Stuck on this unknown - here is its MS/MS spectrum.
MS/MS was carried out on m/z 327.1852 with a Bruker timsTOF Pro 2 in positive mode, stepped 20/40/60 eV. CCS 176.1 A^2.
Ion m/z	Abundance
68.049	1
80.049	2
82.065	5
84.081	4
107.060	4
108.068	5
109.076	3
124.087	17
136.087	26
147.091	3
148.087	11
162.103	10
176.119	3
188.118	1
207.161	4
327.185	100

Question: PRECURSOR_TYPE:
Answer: [M+H]+
Question: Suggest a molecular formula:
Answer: C15H26N4O2S
Question: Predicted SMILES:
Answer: CCCCS(=O)(=O)N1CCC(CNc2ncc(C)c(C)n2)C1
